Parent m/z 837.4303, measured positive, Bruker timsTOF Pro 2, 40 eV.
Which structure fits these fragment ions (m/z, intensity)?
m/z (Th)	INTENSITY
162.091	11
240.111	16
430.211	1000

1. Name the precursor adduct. [2M+Na]+
2. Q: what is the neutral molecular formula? C24H29N3O3
3. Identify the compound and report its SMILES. Cc1ccc(NC(=O)C2CCCN(C(=O)C(C)Oc3ccc4c(c3)CCC4)C2)nc1
